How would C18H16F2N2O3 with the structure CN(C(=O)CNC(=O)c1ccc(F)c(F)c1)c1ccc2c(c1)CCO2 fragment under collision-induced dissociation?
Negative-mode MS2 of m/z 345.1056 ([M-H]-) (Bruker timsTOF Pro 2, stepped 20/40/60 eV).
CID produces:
mz:113.021 ab:14
mz:132.026 ab:11
mz:148.077 ab:14
mz:152.032 ab:30
mz:196.022 ab:100
mz:231.078 ab:22
mz:288.085 ab:15
mz:345.106 ab:21
